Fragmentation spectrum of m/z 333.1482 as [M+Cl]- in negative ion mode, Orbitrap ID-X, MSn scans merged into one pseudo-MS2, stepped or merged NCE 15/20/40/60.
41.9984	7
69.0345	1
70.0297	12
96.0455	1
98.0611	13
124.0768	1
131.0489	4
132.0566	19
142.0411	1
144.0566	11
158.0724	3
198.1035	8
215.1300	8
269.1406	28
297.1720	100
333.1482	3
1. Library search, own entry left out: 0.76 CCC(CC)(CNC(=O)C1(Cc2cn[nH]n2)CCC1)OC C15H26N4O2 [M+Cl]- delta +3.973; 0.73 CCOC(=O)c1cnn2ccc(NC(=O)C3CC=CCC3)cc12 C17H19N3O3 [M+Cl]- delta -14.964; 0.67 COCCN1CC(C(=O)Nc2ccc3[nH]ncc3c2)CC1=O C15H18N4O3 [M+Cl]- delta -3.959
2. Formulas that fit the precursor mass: C9H26N6O3S (+0.3 ppm), C17H22N4O (-1.9 ppm), C10H19FN10 (+3.3 ppm); 9 CHNOPSFCl formulas within 5 ppm
3. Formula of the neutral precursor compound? C17H22N4O
4. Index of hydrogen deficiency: 9
5. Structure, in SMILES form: O=C(NC1CCN(c2nc3ccccc3[nH]2)CC1)C1CCC1
